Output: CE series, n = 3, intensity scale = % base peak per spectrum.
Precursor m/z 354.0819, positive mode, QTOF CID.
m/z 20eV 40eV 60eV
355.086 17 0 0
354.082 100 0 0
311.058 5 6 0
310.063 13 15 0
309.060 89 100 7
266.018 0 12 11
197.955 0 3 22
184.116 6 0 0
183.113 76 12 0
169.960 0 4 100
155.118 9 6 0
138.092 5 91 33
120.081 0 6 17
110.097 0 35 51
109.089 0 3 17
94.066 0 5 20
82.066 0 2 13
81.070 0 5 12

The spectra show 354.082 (C15H21BrN3O2+) as the strongest signal at low energy, with 169.960 (C6H5BrN+) taking its place at high energy.
What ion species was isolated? [M+H]+
Best-fit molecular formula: C15H20BrN3O2
Suggested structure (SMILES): CC(C(N)=O)N1CCC(C(=O)Nc2ccc(Br)cc2)CC1
Library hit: N-(4-bromophenyl)-1-(1-carbamoylethyl)piperidine-4-carboxamide
